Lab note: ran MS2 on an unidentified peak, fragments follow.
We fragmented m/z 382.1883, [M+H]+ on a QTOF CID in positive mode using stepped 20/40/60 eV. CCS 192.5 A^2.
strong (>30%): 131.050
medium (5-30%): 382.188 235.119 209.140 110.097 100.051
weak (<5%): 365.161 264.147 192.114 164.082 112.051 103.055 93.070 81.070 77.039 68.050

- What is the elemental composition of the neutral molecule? C20H23N5O3
- Please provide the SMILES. Cn1c(C2C(C3CC3)CCN2C(=O)NCc2cc3ccccc3o2)n[nH]c1=O
